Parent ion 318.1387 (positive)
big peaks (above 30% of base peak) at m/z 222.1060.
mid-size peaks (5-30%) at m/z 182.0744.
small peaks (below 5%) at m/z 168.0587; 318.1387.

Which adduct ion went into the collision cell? [M+H]+
Candidate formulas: C7H21ClFN9S (+0.3 ppm), C10H22F2N3O4P (-0.6 ppm), C11H22ClF2N3O3 (-1.1 ppm), C15H19N5OS (+1.2 ppm), C20H16FN3 (-4.4 ppm); 20 CHNOPSFCl formulas within 5 ppm
Write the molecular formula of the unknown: C15H19N5OS
Q: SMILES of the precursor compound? c1cnc(OCC2CCCN(c3nnc(C4CC4)s3)C2)nc1
MS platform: Orbitrap ID-X
Energy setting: NCE 30%
